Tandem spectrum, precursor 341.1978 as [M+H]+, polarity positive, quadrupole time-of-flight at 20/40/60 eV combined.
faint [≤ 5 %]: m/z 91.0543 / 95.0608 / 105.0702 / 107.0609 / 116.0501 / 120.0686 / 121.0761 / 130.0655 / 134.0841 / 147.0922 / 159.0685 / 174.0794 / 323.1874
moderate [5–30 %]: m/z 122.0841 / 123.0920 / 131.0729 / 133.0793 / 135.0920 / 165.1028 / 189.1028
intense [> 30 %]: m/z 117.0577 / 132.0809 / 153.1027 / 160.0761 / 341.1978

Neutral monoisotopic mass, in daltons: 340.1899
What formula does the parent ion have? C19H25N4O2+
Assigned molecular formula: C19H24N4O2
Degrees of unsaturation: 10
Q: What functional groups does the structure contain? amide, pyridine, imidazole
2D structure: Cc1ccc(C(=O)NCC2CCOC2c2nccn2C)c(C2CC2)n1
